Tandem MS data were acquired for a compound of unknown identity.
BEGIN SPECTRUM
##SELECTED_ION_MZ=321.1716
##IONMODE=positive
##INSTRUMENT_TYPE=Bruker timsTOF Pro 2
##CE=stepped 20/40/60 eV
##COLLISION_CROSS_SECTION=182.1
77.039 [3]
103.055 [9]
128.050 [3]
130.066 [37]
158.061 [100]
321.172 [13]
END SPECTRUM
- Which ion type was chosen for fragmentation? [M+H]+
- Write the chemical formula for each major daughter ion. 158.061 C10H8NO+; 130.066 C9H8N+; 128.050 C9H6N+; 77.039 C6H5+
- The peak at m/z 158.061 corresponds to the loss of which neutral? C9H13N3
- Which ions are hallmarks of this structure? 77.039 = phenyl
- Which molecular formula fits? C19H20N4O
- double_bond_equivalents: 12
- Substructures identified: amide, aniline nitrogen, benzene ring, pyridine, indole, pyrrolidine
- Any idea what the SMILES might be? Cn1ccc2ccc(C(=O)Nc3cccnc3N3CCCC3)cc21
